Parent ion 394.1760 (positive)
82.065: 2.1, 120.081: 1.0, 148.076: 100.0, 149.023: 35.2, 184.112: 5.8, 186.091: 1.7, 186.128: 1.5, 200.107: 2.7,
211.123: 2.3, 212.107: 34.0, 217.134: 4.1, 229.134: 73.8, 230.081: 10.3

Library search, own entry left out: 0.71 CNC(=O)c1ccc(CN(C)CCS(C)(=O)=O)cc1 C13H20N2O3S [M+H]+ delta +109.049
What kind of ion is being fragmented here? [M+H]+
Possible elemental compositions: C22H23N3O4 (-0.3 ppm), C12H27ClF3N7S (-0.5 ppm), C17H23F4N3O3 (+3.0 ppm), C15H20F5N7 (-3.3 ppm), C16H32N3O2PS2 (+3.5 ppm); 48 CHNOPSFCl formulas within 5 ppm
Give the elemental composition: C22H23N3O4
Assign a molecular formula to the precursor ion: C22H24N3O4+
Fragment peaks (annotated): 230.081 C13H12NO3+, 229.134 C14H17N2O+, 217.134 C13H17N2O+, 212.107 C14H14NO+, 184.112 C13H14N+, 149.023 C8H5O3+, 148.076 C9H10NO+
Structure, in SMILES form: Cc1ccc2c(c1)C(=O)NC1(CCN(C(=O)c3ccc4c(c3)OCO4)CC1)N2C
Instrument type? Orbitrap ID-X
Collision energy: NCE 30%
